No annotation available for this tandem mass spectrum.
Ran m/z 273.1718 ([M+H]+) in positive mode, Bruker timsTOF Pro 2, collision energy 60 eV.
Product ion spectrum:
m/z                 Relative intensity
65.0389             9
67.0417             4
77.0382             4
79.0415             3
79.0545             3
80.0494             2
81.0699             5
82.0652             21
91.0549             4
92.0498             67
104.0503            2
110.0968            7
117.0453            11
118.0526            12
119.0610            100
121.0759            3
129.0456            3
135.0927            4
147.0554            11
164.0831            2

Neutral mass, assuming [M+H]+: 273.1718 - 1.0073 = 272.1645 Da.
Formula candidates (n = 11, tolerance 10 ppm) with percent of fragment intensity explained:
C15H20N4O +3.0 ppm, 100%
C13H25N2O2P -3.1 ppm, 50%
C8H17FN10 +8.7 ppm, 94%
Under C15H20N4O, m/z 164.0831 reads as C8H10N3O+; under C8H17FN10 it has no valid formula.
The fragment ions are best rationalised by C15H20N4O (delta +3.0 ppm, RDBE 8).
Product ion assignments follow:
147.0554 C8H7N2O+, loss of C7H14N2
119.0610 C7H7N2+, loss of C8H14N2O
118.0526 C7H6N2+, loss of C8H15N2O
92.0498 C6H6N+, loss of C9H15N3O
82.0652 C5H8N+, loss of C10H13N3O
Conclusion: N-{5-azaspiro[3.4]octan-8-yl}-1H,2H,3H-pyrrolo[2,3-b]pyridine-4-carboxamide, C15H20N4O, O=C(NC1CCNC12CCC2)c1ccnc2c1CCN2.
